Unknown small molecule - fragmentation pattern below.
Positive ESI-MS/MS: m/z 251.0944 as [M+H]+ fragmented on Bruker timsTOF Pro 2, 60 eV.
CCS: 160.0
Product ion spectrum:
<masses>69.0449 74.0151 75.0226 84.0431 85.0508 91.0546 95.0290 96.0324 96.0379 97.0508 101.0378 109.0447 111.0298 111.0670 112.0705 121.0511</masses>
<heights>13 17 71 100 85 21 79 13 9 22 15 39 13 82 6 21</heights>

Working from [M+H]+: M = 251.0944 - 1.0073 = 250.0871 Da.
Of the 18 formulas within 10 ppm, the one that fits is C11H11FN4O2 (+2.1 ppm, RDBE 8).
Fragment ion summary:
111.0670 C4H7N4+, loss of C7H5FO2
109.0447 C7H6F+, loss of C4H6N4O2; fluorobenzyl
95.0290 C6H4F+, loss of C5H8N4O2
85.0508 C2H5N4+, loss of C9H7FO2
75.0226 C6H3+, loss of C5H9FN4O2
Substructure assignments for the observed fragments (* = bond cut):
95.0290 *c1cccc(F)c1
85.0508 *Nc1nnc[nH]1
75.0226 *c1cccc(*)c1
Record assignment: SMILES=CC(Oc1cccc(F)c1)C(=O)Nc1nnc[nH]1; formula=C11H11FN4O2
